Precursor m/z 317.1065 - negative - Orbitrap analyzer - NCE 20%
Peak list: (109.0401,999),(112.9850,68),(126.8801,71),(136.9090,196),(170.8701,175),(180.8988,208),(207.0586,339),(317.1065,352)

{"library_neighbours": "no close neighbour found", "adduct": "[M-H]-", "candidate_formulas": "C12H22ClF3N2S (-2.1 ppm), C11H20F2O8 (+3.6 ppm), C15H18N4O2S (-4.0 ppm); 30 CHNOPSFCl formulas within 5 ppm", "formula": "C15H18N4O2S", "smiles": "Cc1ccc(OC2CCN(C(=O)Nc3cccs3)CC2)nn1"}
